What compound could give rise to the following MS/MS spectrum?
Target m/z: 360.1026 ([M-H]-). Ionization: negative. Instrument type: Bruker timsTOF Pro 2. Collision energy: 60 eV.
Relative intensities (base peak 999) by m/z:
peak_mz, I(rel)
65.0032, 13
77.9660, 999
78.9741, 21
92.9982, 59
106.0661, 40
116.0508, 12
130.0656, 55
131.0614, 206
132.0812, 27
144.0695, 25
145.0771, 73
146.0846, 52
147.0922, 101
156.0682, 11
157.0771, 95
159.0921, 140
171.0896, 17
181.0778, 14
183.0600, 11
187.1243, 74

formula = C17H19N3O4S
smiles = Cc1cccc2c1N(C1CC1)CCN2C(=O)c1ccc(S(N)(=O)=O)o1
name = 5-(4-cyclopropyl-5-methyl-1,2,3,4-tetrahydroquinoxaline-1-carbonyl)furan-2-sulfonamide
